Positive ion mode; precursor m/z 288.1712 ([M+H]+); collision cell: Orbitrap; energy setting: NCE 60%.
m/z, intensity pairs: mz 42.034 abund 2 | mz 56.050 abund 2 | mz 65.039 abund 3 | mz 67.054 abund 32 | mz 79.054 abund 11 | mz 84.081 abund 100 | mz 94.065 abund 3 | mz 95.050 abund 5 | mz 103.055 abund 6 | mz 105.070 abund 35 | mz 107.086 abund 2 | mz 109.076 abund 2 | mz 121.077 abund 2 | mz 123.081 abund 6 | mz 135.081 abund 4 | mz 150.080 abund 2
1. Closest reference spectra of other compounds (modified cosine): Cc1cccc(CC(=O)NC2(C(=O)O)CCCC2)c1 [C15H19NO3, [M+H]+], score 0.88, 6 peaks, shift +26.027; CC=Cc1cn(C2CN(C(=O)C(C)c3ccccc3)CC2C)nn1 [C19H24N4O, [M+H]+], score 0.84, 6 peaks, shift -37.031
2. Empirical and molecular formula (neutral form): C16H21N3O2
3. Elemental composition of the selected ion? C16H22N3O2+
4. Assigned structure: n1oc(COc2cc(C)ccc2C)nc1C1(N)CCCC1
